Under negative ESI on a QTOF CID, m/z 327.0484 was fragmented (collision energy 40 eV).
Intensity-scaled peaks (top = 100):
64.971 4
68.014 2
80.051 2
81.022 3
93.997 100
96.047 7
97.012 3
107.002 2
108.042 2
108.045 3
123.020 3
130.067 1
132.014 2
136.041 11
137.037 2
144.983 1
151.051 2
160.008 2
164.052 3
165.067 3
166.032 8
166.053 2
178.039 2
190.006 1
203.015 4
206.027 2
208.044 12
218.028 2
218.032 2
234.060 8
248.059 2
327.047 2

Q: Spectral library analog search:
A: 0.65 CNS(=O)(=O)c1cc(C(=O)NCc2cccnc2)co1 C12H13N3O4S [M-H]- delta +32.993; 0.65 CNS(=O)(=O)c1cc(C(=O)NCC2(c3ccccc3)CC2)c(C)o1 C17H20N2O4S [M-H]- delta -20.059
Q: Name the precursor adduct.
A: [M-H]-
Q: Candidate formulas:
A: C13H16N2O4S2 (+1.6 ppm), C14H15ClFN2O2P (+4.0 ppm), C14H17O5PS (+6.8 ppm), C16H10ClFN4O (+9.0 ppm), C12H15ClF2O6 (+9.6 ppm); 97 CHNOPSFCl formulas within 10 ppm
Q: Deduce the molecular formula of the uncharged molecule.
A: C13H16N2O4S2
Q: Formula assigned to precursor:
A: C13H15N2O4S2-
Q: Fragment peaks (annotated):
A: 234.060 C12H12NO2S-; 166.032 C8H8NOS-; 136.041 C7H6NO2-; 97.012 C5H5S-; 93.997 CH4NO2S-; 64.971 HO2S-
Q: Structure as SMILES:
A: CNS(=O)(=O)c1cc(C(=O)NC(C)Cc2ccsc2)co1
